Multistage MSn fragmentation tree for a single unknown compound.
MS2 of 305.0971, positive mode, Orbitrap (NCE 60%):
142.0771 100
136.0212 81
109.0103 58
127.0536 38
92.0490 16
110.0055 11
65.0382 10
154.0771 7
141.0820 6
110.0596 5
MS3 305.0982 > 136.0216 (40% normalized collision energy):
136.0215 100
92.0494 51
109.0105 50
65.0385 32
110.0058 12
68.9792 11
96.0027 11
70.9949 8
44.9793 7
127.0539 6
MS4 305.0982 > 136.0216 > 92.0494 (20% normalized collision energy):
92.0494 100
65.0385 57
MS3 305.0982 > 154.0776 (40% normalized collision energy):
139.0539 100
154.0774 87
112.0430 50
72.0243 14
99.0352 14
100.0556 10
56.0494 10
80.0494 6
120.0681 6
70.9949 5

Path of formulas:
C13H14FN6S+ -(C6H5N3S)-> C7H9FN3+
Precursor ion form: [M+H]+. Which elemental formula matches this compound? C13H13FN6S. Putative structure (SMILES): CCc1ncnc(NCc2cn(-c3cccs3)nn2)c1F.
